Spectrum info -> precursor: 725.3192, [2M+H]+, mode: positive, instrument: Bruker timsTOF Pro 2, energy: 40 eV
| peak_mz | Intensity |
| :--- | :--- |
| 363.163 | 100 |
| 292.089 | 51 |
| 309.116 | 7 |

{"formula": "C18H20F2N4O2", "smiles": "Cc1ccc(C(=O)NCC2CC2)cc1NC(=O)c1ccnn1CC(F)F"}
